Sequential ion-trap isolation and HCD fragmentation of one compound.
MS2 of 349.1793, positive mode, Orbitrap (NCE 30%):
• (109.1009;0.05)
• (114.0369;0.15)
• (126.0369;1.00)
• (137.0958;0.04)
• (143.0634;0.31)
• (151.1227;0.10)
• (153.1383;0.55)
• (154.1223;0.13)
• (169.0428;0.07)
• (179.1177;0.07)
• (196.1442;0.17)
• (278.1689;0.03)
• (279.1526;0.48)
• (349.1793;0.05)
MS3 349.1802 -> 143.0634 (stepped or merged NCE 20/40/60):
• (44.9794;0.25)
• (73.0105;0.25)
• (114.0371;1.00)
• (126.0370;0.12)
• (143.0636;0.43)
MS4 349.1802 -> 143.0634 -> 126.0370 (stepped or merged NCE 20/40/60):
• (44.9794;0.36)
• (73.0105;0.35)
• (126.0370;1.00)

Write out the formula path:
C16H25N6OS+ -(C10H14N4O)-> C6H11N2S+ -(H3N)-> C6H8NS+
Question: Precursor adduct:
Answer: [M+H]+
Question: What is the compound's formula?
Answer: C16H24N6OS
Question: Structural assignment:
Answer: Cc1csc(CCNC(=O)CC2(Cn3cnnn3)CCCCC2)n1
